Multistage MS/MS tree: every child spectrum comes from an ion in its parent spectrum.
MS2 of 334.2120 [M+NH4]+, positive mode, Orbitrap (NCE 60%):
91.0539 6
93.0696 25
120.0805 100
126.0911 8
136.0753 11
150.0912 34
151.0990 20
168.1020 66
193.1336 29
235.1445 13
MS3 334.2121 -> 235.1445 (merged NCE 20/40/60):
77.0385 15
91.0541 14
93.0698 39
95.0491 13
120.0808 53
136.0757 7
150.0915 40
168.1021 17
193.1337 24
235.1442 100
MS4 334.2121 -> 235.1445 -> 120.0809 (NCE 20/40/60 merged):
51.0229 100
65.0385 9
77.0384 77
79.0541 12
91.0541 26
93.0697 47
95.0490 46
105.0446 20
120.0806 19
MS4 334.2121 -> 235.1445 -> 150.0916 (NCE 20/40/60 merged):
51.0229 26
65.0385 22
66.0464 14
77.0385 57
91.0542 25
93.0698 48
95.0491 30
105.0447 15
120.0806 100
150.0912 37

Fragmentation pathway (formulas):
C18H28N3O3+ -(C5H9NO)-> C13H19N2O2+ -(C5H9NO2)-> C8H10N+
C18H28N3O3+ -(C5H9NO)-> C13H19N2O2+ -(C4H7NO)-> C9H12NO+
What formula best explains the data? C18H24N2O3. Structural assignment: c1(OC)cc2c(cc1OC)CCN(C1CCN(C3CC3)C1=O)C2.
